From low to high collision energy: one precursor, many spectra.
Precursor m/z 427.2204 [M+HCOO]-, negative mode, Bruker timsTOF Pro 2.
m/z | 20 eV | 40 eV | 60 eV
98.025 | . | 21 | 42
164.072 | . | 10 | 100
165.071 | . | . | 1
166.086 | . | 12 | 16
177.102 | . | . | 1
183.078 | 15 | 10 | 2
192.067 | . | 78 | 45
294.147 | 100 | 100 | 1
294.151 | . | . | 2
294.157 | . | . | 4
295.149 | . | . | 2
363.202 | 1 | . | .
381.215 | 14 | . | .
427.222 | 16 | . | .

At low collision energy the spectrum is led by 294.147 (C14H20N3O4-); at high energy, 164.072 (C9H10NO2-) takes over.
Which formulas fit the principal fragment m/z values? 381.215 C18H29N4O5-; 294.147 C14H20N3O4-; 192.067 C10H10NO3-; 183.078 C8H11N2O3-; 166.086 C9H12NO2-; 164.072 C9H10NO2-; 98.025 C4H4NO2-
Which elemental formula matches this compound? C18H30N4O5
Connectivity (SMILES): CC(=O)NCCNC(=O)CCC(=O)N1CCCCC1C(=O)N1CCOCC1
